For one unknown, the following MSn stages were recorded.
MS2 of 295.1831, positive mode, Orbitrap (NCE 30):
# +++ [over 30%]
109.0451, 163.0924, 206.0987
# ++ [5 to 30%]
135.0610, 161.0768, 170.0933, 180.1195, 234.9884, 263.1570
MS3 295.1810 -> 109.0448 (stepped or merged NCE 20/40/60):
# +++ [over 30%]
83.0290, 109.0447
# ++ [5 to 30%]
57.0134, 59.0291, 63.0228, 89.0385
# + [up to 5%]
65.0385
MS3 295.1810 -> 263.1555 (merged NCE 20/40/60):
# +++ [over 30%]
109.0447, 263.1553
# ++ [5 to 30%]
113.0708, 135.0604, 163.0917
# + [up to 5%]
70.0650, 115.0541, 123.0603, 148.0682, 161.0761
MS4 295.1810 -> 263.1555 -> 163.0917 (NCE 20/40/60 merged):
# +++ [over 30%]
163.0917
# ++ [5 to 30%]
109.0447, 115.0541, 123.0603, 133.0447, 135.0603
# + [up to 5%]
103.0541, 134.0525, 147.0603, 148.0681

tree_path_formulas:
C16H24FN2O2+ -(C9H18N2O2)-> C7H6F+
C16H24FN2O2+ -(CH4O)-> C15H20FN2O+ -(C4H8N2O)-> C11H12F+
Question: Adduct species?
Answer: [M+H]+
Question: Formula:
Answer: C16H23FN2O2
Question: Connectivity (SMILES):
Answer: COCC(C)NC(=O)N1CCC(Cc2ccc(F)cc2)C1
